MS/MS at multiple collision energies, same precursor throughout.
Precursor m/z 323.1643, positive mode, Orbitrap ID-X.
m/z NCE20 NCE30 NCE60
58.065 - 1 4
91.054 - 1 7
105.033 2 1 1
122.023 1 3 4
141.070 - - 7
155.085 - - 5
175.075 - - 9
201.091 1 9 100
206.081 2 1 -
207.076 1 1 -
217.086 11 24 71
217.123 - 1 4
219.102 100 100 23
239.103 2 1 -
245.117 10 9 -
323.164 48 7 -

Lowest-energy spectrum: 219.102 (C13H15O3+) on top. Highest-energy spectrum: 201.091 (C13H13O2+) on top.
Precursor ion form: [M+H]+. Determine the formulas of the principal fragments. 245.117 C15H17O3+, 219.102 C13H15O3+, 217.086 C13H13O3+, 201.091 C13H13O2+. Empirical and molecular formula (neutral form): C21H22O3. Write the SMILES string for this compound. O=C1CCCC2=C1C(CCc1ccccc1)C1=C(CCCC1=O)O2.
